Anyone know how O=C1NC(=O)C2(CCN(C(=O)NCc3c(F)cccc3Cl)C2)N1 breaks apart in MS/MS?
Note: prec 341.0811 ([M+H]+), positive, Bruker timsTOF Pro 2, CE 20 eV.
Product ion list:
mz <- c(143.006, 156.077, 182.056, 341.081)
intensity <- c(0.14, 1.00, 0.09, 0.12)
